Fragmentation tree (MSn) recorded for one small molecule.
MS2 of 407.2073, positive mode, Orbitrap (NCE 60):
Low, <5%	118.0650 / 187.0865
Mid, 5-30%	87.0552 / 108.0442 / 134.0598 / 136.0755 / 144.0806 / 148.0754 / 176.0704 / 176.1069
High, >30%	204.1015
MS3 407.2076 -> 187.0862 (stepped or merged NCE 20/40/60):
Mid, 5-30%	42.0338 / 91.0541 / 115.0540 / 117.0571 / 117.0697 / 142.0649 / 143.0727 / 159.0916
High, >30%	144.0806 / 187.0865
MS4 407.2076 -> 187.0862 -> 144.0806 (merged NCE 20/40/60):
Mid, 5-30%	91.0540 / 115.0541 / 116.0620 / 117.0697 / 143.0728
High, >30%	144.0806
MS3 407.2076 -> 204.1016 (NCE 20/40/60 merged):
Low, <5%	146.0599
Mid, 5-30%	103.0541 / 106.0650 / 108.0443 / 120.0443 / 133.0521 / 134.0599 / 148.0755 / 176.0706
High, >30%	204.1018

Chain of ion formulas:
C23H27N4O3+ -(C12H16N2O2)-> C11H11N2O+ -(CHNO)-> C10H10N+
C23H27N4O3+ -(C11H13N3O)-> C12H14NO2+
Adduct	[M+H]+
Formula	C23H26N4O3
Smiles	c1(N2CC(NC(=O)NCCn3ccc4ccccc43)CC2=O)ccc(OCC)cc1
